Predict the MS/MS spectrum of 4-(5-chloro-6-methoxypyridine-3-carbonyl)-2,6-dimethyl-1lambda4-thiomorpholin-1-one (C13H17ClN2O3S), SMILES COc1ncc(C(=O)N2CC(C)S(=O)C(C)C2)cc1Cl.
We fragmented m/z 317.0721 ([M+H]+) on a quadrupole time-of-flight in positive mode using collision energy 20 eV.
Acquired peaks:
strong (>30%): 170.0013 [C7H5ClNO2+]
medium (5-30%): 130.0693 [C6H12NS+] 227.0590 [C10H12ClN2O2+] 317.0728 [C13H18ClN2O3S+]
